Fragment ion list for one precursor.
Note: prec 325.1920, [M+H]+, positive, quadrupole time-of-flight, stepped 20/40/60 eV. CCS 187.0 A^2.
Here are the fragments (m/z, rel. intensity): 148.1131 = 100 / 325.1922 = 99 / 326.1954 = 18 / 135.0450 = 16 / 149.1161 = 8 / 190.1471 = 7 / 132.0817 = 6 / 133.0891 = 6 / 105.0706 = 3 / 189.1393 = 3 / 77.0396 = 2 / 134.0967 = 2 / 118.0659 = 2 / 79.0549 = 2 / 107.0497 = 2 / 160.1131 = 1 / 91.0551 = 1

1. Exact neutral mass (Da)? 324.1838
2. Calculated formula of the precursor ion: C20H25N2O2+
3. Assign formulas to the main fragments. 190.1471 C12H18N2+; 148.1131 C10H14N+; 135.0450 C8H7O2+
4. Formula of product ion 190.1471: C12H18N2+
5. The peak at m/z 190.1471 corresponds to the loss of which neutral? C8H7O2
6. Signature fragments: 77.0396 = phenyl
7. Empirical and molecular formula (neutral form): C20H24N2O2
8. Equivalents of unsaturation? 10
9. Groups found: carboxylic acid, tertiary amine, aniline nitrogen, benzene ring, piperazine
10. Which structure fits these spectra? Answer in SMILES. Cc1c(C)cccc1N1CCN(Cc2cccc(C(=O)O)c2)CC1
11. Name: 3-{[4-(2,3-dimethylphenyl)piperazin-1-yl]methyl}benzoic acid
